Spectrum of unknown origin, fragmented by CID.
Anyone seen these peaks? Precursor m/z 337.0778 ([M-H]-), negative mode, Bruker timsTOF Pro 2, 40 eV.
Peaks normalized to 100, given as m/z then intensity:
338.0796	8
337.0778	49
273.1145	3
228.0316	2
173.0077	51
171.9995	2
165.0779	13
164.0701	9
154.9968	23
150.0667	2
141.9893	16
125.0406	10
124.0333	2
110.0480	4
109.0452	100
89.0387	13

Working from [M-H]-: M = 337.0778 + 1.0073 = 338.0851 Da.
Of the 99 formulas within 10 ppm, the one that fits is C14H15FN4O3S (+0.6 ppm, RDBE 9).
Sub-formulas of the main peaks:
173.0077 C7H6FO2S-, loss of C7H8N4O
165.0779 C7H9N4O-, loss of C7H5FO2S
154.9968 C7H4FOS-, loss of C7H10N4O2
109.0452 C7H6F-, loss of C7H8N4O3S
89.0387 C7H5-, loss of C7H9FN4O3S
Cleavage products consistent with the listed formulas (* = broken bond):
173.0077 *S(=O)(=O)c1cccc(F)c1C
165.0779 *Nc1cc2n(n1)CCN(C)C2=O
109.0452 *c1cccc(F)c1C
89.0387 *c1cccc(*)c1C
The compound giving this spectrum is 3-fluoro-2-methyl-N-{5-methyl-4-oxo-4H,5H,6H,7H-pyrazolo[1,5-a]pyrazin-2-yl}benzene-1-sulfonamide, C14H15FN4O3S, SMILES n1c(NS(=O)(=O)c2cccc(F)c2C)cc2n1CCN(C)C2=O.
